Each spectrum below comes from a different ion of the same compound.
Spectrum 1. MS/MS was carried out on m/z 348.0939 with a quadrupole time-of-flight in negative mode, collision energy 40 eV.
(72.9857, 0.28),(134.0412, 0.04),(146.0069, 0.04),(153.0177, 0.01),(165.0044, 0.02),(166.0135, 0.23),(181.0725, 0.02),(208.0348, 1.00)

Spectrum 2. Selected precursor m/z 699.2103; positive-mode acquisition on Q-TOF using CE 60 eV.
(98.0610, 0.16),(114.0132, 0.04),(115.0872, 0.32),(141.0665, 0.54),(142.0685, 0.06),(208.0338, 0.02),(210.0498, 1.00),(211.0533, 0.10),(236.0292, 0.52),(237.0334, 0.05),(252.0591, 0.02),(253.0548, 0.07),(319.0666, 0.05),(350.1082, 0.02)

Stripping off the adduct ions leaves 349.1012 from 348.0939 as [M-H]-; 349.1015 from 699.2103 as [2M+H]+.
Question: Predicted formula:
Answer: C15H16FN5O2S
Question: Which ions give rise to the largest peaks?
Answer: from the [M-H]- precursor, 208.0348 C9H7FN3S-
Question: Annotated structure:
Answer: CN1CC(NC(=O)Nc2nnc(Cc3cccc(F)c3)s2)CC1=O
